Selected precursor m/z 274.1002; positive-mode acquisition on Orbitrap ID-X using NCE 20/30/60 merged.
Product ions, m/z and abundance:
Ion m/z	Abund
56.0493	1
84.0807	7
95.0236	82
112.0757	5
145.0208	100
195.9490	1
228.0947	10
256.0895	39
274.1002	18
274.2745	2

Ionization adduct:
[M+H]+
Neutral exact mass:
273.0925
Precursor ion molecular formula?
C11H14F2N3O3+
Assign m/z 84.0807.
C5H10N+
NEUTRAL_LOSSES:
H2O (water) to 256.0895; CH2O2 (formic acid (or H2O + CO)) to 228.0947
Formula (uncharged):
C11H13F2N3O3
Degree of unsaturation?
6
Best-matching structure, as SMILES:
O=C(O)C1CCCN(C(=O)c2cnn(C(F)F)c2)C1
